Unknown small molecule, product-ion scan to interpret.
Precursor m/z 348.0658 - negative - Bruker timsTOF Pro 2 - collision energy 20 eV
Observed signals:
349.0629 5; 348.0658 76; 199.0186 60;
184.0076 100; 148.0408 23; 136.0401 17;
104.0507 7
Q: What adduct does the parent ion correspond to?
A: [M-H]-
Q: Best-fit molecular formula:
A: C15H15N3O5S
Q: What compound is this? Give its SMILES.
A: NC(=O)c1ccc(S(=O)(=O)NC(Cc2ccncc2)C(=O)O)cc1
Q: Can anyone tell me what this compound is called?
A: 2-(4-carbamoylbenzenesulfonamido)-3-(pyridin-4-yl)propanoic acid
